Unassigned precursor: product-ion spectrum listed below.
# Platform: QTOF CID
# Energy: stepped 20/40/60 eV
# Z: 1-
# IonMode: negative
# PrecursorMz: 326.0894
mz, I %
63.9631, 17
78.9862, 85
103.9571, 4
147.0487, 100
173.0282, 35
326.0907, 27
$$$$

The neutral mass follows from [M-H]- as 326.0894 + 1.0073 = 327.0967 Da.
Taking C15H21NO3S2 from the 58 candidates at 10 ppm (+1.2 ppm error, RDBE 6).
Assign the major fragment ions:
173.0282 C7H9O3S-, loss of C8H11NS
147.0487 C6H11O2S-, loss of C9H9NOS
103.9571 C2O3S-, loss of C13H20NS
78.9862 CH3O2S-, loss of C14H17NOS
63.9631 O2S-, loss of C15H20NOS
Conclusion: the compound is CSCc1ccc(NC(=O)CS(=O)(=O)C2CCCC2)cc1, formula C15H21NO3S2.
